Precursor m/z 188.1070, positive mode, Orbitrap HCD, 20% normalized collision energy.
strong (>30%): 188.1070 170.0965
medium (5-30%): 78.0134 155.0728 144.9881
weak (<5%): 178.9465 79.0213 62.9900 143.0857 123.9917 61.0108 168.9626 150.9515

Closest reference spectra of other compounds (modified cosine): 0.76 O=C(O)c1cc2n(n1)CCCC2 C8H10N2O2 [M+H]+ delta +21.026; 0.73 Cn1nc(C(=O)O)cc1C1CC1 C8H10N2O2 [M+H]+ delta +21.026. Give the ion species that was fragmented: [M+H-H2O]+. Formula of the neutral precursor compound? C12H15NO2. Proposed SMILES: Cc1ccc(N2CCCC2)c(C(=O)O)c1.
